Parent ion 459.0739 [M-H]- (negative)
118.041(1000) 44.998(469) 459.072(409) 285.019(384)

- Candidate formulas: C21H15F3N4O3S (-1.1 ppm), C13H23Cl2F4N4O3P (-2.0 ppm), C10H17F5N6O7S (+2.6 ppm); 211 CHNOPSFCl formulas within 5 ppm
- Which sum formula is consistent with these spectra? C21H15F3N4O3S
- Annotated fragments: 118.041 C6H4N3-
- Chemical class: Benzene and substituted derivatives / Trifluoromethylbenzenes
- Identify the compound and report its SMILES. O=C(NCc1ccc(S(=O)(=O)c2cccc(C(F)(F)F)c2)cc1)c1cnc2[nH]ncc2c1
- Instrument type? Orbitrap ID-X
- Collision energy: NCE 45
